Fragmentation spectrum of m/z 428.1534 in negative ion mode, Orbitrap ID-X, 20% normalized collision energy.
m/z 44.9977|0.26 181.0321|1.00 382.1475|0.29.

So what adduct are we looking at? [M+HCOO]-. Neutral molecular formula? C22H25NO3S. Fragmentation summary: 382.1475 C22H24NO3S-, 181.0321 C9H9O2S-. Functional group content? amide; sulfone; benzene ring. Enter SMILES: Cc1cccc(C2(NC(=O)C3CCS(=O)(=O)c4ccccc43)CCCC2)c1.
